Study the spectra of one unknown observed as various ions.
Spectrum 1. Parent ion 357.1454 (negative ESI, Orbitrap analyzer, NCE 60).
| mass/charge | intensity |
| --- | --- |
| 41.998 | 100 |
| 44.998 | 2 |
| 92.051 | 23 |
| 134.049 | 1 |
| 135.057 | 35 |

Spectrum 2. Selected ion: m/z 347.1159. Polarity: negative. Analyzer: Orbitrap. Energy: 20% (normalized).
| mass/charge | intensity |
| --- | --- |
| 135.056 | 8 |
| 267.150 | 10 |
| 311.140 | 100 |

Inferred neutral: 312.1472 from 357.1454 as [M+HCOO]-; 312.1465 from 347.1159 as [M+Cl]-
formula: C18H20N2O3
fragments: from the [M+HCOO]- precursor, 135.057 C7H7N2O-, 92.051 C6H6N-, 41.998 CNO-
smiles: c1(C(=O)NCc2ccc(C(C)C)cc2)cc(C(=O)O)cnc1C
name: 6-methyl-5-({[4-(propan-2-yl)phenyl]methyl}carbamoyl)pyridine-3-carboxylic acid
